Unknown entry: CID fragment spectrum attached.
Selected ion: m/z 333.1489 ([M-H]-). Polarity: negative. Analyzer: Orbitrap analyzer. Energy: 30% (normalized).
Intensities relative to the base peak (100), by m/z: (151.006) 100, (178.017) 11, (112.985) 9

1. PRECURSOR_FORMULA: C17H22ClN4O-
2. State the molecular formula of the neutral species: C17H23ClN4O
3. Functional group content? amide, benzene ring, aryl chloride
4. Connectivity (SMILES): c1c(-n2cnnc2)ccc(Cl)c1C(=O)NC(C)(C)CC(C)(C)C
